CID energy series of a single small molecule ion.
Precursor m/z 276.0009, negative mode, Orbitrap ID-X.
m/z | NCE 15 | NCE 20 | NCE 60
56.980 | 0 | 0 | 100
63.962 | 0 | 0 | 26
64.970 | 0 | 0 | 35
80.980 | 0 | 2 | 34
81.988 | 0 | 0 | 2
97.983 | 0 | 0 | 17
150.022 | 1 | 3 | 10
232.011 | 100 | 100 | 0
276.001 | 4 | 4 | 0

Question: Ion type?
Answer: [M-H]-
Question: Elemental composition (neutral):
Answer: C9H11NO5S2
Question: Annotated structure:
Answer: O=C(O)c1ccc(S(=O)(=O)N2CCOCC2)s1
